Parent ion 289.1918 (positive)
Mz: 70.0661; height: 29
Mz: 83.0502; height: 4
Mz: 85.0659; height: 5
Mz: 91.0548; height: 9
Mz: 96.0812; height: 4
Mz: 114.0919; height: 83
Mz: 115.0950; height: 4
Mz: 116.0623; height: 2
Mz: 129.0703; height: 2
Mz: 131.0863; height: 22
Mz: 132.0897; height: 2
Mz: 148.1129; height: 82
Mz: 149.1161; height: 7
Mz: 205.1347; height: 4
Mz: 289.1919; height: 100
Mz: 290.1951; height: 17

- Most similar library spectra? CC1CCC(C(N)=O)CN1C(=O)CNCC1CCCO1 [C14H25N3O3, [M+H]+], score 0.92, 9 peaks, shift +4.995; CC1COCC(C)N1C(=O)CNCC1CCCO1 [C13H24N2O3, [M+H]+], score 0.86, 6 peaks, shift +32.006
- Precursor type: [M+H]+
- State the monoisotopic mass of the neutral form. 288.1838
- Based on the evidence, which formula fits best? C17H24N2O2
- What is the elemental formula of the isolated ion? C17H25N2O2+
- Write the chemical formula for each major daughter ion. 148.1129 C10H14N+; 131.0863 C10H11+; 114.0919 C6H12NO+; 91.0548 C7H7+; 70.0661 C4H8N+
- Diagnostic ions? 91.0548 = benzyl/tropylium
- Can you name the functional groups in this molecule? amide; secondary amine; benzene ring
- Annotation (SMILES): CC1c2ccccc2CCN1C(=O)CNCC1CCCO1
- Record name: 1-(1-methyl-1,2,3,4-tetrahydroisoquinolin-2-yl)-2-{[(oxolan-2-yl)methyl]amino}ethan-1-one
- Instrument: Bruker timsTOF Pro 2
- Which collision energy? stepped 20/40/60 eV
- CCS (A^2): 176.5
